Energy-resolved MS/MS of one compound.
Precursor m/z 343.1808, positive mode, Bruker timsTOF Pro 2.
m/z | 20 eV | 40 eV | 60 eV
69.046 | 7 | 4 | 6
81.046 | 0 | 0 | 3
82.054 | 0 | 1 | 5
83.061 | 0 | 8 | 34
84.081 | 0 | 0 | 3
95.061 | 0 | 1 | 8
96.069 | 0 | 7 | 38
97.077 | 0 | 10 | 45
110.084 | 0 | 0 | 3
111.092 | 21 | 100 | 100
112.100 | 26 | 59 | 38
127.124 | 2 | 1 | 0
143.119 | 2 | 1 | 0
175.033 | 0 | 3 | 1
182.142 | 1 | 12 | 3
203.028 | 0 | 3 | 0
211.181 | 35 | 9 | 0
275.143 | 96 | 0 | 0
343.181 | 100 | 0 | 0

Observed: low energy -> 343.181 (C15H27N4O3S+) base peak; high energy -> 111.092 (C6H11N2+) base peak.
Q: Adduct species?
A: [M+H]+
Q: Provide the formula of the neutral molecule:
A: C15H26N4O3S
Q: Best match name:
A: 1-ethyl-2-(1H-imidazol-2-yl)-4-[2-(oxolan-2-yl)ethanesulfonyl]piperazine
Q: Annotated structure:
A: CCN1CCN(S(=O)(=O)CCC2CCCO2)CC1c1ncc[nH]1
